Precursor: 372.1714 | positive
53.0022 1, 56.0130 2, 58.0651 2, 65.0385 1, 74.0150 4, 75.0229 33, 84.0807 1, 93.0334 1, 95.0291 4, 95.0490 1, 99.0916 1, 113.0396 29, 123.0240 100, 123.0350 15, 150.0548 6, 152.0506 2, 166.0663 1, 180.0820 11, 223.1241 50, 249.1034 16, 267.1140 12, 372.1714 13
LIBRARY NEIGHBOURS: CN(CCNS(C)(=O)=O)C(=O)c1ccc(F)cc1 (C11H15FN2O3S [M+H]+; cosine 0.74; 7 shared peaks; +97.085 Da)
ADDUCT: [M+H]+
CANDIDATE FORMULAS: C17H27Cl2N5 (-0.6 ppm), C20H22FN3O3 (-1.1 ppm), C20H25ClF3N (+3.7 ppm); 37 CHNOPSFCl formulas within 5 ppm
FORMULA: C20H22FN3O3
FRAGMENTS: 223.1241 C12H16FN2O+; 123.0240 C7H4FO+; 75.0229 C6H3+
SMILES: c1ccc(C(=O)N2CCCN(C(=O)Nc3ccccc3OC)CC2)cc1F
INSTRUMENT: Orbitrap ID-X, MSn scans merged into one pseudo-MS2
COLLISION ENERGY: stepped or merged NCE 15/20/30/40/60
